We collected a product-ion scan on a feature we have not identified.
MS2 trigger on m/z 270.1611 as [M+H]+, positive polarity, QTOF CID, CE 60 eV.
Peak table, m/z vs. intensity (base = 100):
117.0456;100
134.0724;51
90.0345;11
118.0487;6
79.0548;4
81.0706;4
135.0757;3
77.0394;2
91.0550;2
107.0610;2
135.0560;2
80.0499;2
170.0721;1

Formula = C16H19N3O
Smiles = n1ccc2cc[nH]c2c1NC(=O)C1CCC2CC2CC1
Name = (1R,7S)-N-{1H-pyrrolo[2,3-c]pyridin-7-yl}bicyclo[5.1.0]octane-4-carboxamide
